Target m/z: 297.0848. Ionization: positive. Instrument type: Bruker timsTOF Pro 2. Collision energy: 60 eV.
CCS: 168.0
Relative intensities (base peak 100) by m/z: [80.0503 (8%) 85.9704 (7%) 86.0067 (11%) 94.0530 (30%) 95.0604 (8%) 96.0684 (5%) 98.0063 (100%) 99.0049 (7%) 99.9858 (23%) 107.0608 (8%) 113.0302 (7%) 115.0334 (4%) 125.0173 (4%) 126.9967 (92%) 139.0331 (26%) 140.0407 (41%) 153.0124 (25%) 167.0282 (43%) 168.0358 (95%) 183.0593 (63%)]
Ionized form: [M+H]+. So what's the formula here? C12H16N4OS2. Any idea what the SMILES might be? c1(NC(=O)NCc2nccs2)ncc(C(C)(C)C)s1.
